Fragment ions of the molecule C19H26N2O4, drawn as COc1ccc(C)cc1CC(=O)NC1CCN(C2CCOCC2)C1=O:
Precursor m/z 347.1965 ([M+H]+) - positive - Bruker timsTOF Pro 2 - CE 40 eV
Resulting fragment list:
185.1293 = 45% C9H17N2O2+, 135.0811 = 100% C9H11O+, 114.0919 = 85% C6H12NO+, 113.0714 = 9% C5H9N2O+, 107.0863 = 7% C8H11+, 105.0703 = 54% C8H9+, 103.0544 = 2% C8H7+, 101.0713 = 4% C4H9N2O+, 85.0760 = 2% C4H9N2+, 84.0441 = 3% C4H6NO+, 79.0544 = 4% C6H7+, 77.0384 = 4% C6H5+, 70.0652 = 9% C4H8N+
Ion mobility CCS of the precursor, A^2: 186.5
